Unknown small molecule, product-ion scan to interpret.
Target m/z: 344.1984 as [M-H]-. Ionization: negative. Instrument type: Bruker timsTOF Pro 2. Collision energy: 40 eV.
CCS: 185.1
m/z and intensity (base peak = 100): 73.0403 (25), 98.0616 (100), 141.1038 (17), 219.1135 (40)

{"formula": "C19H27N3O3", "smiles": "Cc1ccc(CCC(=O)NCC(=O)N2CC(C(N)=O)CCC2C)cc1"}
